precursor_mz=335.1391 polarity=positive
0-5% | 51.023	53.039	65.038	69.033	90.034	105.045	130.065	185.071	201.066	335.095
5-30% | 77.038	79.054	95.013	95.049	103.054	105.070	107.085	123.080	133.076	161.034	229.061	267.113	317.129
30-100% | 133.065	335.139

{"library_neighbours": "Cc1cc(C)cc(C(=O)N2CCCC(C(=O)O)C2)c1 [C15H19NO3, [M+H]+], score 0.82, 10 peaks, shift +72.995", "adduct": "[M+H]+", "candidate_formulas": "C11H20FN6O3P (-0.1 ppm), C20H18N2O3 (+0.2 ppm), C13H23F4O3P (-0.8 ppm), C10H16F2N8O3 (+1.4 ppm), C14H24Cl2N4O (-2.7 ppm); 31 CHNOPSFCl formulas within 5 ppm", "formula": "C20H18N2O3", "fragments": "317.129 C20H17N2O2+; 267.113 C16H15N2O2+; 133.065 C9H9O+; 103.054 C8H7+; 79.054 C6H7+", "diagnostic_ions": "77.038 = phenyl", "rdbe": "13", "smiles": "CCc1ccc(C(=O)Nc2cccc(NC(=O)c3ccco3)c2)cc1", "instrument": "Orbitrap ID-X, MSn scans merged into one pseudo-MS2", "collision_energy": "stepped or merged NCE 20/30/40/60"}
